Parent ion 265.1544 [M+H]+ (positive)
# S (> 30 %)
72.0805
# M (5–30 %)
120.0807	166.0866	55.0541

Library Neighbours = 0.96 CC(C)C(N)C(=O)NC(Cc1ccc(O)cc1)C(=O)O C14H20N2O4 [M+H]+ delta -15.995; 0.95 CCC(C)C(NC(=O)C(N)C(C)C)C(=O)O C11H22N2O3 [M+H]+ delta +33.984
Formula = C14H20N2O3
Fragments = 166.0866 C9H12NO2+; 120.0807 C8H10N+; 72.0805 C4H10N+; 55.0541 C4H7+
Class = Carboxylic acids and derivatives / Amino acids, peptides, and analogues
Smiles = CC(C)C(N)C(=O)NC(Cc1ccccc1)C(=O)O
Name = H-val-phe-oh
Instrument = Orbitrap ID-X
Collision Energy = NCE 30%
